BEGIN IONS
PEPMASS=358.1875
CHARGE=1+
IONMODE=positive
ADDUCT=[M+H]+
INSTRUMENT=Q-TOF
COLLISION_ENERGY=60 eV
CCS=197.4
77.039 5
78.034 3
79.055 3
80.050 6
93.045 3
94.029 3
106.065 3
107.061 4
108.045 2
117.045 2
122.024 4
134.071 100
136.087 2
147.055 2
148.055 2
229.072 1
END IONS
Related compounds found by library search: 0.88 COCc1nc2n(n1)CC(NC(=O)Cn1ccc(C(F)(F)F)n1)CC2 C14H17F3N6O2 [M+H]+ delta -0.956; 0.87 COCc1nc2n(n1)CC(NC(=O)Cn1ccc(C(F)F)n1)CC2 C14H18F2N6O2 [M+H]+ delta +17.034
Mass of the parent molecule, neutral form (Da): 357.1801
What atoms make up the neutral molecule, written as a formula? C18H23N5O3
Structure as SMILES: COCc1nc2n(n1)CC(NC(=O)c1ccnc(OC3CCC3)c1)CC2
